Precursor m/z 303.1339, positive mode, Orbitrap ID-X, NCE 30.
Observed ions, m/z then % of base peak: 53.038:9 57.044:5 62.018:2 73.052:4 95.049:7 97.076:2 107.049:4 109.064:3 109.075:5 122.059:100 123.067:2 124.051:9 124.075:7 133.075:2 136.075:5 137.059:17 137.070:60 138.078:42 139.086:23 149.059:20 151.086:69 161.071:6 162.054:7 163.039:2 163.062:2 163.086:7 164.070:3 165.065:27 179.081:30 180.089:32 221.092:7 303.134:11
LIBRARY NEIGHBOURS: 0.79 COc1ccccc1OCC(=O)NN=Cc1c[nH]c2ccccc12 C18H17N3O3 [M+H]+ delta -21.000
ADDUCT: [M+H]+
CANDIDATE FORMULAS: C16H18N2O4 (-0.1 ppm), C8H20ClFN6O3 (-1.1 ppm), C9H24ClN4O3P (-2.8 ppm), C9H15F5N6 (-4.0 ppm); 20 CHNOPSFCl formulas within 5 ppm
FORMULA: C16H18N2O4
PRECURSOR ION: C16H19N2O4+
RDBE: 9
GROUPS: amide; methoxy; benzene ring; furan
SMILES: COc1ccc(OCC(=O)NN=C(C)c2ccc(C)o2)cc1
NAME: 2-(4-methoxyphenoxy)-N'-[1-(5-methyl-2-furyl)ethylidene]acetohydrazide
